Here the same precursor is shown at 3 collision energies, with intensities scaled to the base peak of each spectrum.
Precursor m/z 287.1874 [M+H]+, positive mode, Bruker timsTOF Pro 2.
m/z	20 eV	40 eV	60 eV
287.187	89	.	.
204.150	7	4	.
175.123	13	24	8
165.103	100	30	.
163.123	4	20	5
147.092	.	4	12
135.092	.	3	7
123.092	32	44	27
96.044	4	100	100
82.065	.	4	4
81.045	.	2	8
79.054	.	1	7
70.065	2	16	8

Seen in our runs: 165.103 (C9H13N2O+) tops the low-energy scan, 96.044 (C5H6NO+) tops the high-energy scan.
- What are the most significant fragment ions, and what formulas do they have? 175.123 C11H15N2+, 165.103 C9H13N2O+, 163.123 C10H15N2+, 147.092 C9H11N2+, 123.092 C7H11N2+, 96.044 C5H6NO+, 70.065 C4H8N+
- What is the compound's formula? C16H22N4O
- Structure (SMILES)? Cc1cnc(CN2CCCC2c2nc3c([nH]2)CCCC3)o1
